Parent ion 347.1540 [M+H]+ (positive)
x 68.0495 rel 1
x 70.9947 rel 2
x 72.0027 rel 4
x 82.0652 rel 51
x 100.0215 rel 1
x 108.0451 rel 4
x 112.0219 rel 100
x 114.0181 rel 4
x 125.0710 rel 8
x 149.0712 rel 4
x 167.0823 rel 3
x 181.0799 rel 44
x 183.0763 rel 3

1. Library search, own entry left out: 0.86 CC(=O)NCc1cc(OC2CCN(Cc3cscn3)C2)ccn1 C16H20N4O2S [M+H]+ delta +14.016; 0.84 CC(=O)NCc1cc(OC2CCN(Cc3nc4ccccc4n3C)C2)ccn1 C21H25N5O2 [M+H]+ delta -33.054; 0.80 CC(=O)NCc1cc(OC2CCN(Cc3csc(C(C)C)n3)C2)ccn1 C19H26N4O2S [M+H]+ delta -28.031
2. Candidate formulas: C12H25F2N2O5P (-0.6 ppm), C17H22N4O2S (+1.1 ppm), C24H23Cl (-6.1 ppm), C17H27FO2S2 (+8.9 ppm), C13H23F4N2O2P (+9.8 ppm); 68 CHNOPSFCl formulas within 10 ppm
3. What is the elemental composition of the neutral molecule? C17H22N4O2S
4. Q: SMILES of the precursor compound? CC(=O)NCc1cc(OC2CCN(Cc3nc(C)cs3)C2)ccn1
5. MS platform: Bruker timsTOF Pro 2
6. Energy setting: 40 eV
7. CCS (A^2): 180.5
